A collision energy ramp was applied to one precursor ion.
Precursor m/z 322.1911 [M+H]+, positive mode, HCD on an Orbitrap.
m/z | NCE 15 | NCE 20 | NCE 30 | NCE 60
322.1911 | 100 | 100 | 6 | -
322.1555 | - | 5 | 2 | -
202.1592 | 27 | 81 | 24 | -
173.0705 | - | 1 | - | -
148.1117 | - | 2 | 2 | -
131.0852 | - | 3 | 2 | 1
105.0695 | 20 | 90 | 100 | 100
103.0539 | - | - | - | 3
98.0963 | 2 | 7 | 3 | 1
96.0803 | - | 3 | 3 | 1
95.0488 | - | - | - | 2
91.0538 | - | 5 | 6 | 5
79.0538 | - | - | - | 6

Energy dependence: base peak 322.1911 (C20H24N3O+) at low CE -> 105.0695 (C8H9+) at high CE.
Peak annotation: 202.1592 C14H20N+, 105.0695 C8H9+
Which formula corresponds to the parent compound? C20H23N3O
Output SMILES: Cc1ccccc1CN1CCCC(COc2cc(C#N)ccn2)C1
